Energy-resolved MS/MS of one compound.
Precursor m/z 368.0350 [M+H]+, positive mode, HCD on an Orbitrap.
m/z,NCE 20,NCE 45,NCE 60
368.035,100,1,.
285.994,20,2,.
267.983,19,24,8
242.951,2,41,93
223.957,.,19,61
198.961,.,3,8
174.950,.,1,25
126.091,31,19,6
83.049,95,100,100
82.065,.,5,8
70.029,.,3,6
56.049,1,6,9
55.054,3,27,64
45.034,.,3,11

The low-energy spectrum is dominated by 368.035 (C13H15BrN5O3+), the high-energy spectrum by 83.049 (C5H7O+).
1. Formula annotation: C13H14BrN5O3
2. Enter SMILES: O=C(c1nc2ncc(Br)cn2n1)N1CCOCC12CCOC2
